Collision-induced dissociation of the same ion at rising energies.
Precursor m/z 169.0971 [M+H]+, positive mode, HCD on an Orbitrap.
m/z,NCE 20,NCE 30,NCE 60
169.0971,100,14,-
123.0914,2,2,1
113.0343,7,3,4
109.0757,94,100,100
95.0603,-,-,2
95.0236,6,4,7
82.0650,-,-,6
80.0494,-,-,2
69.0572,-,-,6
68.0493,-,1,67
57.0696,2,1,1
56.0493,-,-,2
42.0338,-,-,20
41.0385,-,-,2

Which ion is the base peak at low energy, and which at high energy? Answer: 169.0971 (C8H13N2O2+) and 109.0757 (C6H9N2+), respectively.
Q: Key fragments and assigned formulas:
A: 109.0757 C6H9N2+
Q: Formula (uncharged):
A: C8H12N2O2
Q: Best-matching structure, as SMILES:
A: Cc1nn(C)cc1CCC(=O)O
